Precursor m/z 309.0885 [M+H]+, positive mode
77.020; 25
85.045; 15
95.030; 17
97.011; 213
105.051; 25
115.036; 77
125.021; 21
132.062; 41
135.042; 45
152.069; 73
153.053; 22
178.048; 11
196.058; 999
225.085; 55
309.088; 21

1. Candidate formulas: C15H17FN2S2 (-1.6 ppm), C12H15F3N2O2S (+1.9 ppm), C17H12N2O4 (+4.9 ppm), C14H22ClFS2 (-7.5 ppm), C11H13N6O3P (+8.3 ppm); 66 CHNOPSFCl formulas within 10 ppm
2. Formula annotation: C12H15F3N2O2S
3. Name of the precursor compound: 4-hydroxy-N-[(thiophen-2-yl)methyl]-4-(trifluoromethyl)piperidine-1-carboxamide
4. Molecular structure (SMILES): O=C(NCc1cccs1)N1CCC(O)(C(F)(F)F)CC1
5. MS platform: Bruker timsTOF Pro 2
6. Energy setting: stepped 20/40/60 eV
7. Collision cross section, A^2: 164.4
